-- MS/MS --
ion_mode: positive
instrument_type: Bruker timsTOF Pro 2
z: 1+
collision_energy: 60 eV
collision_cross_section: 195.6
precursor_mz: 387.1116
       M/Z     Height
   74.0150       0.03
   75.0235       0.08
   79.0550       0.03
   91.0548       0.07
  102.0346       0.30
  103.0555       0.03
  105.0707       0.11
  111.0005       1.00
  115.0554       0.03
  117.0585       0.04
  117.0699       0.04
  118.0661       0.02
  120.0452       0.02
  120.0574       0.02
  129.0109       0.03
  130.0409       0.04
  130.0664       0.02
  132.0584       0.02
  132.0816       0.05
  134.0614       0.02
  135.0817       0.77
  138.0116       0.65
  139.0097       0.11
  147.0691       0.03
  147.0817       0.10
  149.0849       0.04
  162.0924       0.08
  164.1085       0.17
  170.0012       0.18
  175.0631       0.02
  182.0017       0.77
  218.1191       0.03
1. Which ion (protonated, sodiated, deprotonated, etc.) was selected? [M+H]+
2. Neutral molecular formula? C20H19ClN2O4
3. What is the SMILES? COc1ccc2c(c1)CN(C(=O)CCn1c(=O)oc3cc(Cl)ccc31)CC2
